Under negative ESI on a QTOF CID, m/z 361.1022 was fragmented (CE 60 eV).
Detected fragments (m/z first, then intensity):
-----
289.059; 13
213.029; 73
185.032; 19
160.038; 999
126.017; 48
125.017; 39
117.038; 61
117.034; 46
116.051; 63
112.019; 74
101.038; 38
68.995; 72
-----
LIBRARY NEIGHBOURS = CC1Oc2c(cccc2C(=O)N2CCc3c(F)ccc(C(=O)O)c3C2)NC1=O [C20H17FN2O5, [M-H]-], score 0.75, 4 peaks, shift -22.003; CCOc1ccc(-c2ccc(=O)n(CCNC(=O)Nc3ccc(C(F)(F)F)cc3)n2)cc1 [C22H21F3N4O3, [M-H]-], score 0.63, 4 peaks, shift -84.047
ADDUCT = [M-H]-
NEUTRAL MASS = 362.1103
FORMULA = C16H13F3N6O
PRECURSOR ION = C16H12F3N6O-
FRAGMENTS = 213.029 C9H4F3N2O-, 160.038 C7H5F3N-, 116.051 C8H6N-, 112.019 C8H2N-, 68.995 CF3-
SMILES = Cc1nc(C(F)(F)F)ccc1C(=O)NC(c1ccccc1)c1nnn[nH]1
